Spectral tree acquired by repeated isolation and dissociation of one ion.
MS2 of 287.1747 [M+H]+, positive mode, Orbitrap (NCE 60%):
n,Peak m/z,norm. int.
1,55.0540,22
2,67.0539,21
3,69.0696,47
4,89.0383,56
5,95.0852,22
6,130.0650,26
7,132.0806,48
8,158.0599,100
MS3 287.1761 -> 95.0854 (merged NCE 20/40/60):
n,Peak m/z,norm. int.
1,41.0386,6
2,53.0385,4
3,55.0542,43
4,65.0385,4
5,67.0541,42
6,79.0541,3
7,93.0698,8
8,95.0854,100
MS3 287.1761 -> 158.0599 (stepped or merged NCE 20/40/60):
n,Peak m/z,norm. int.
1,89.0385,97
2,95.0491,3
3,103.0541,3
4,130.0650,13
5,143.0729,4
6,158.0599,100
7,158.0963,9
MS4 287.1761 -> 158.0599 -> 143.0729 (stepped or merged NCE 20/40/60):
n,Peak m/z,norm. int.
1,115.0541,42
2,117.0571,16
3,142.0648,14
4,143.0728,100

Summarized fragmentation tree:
C17H23N2O2+ -(C10H12N2O2)-> C7H11+
C17H23N2O2+ -(C7H15NO)-> C10H8NO+
Which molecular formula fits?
C17H22N2O2
Proposed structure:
Cn1c(C(=O)NC2CCOC(C)(C)C2)cc2ccccc21
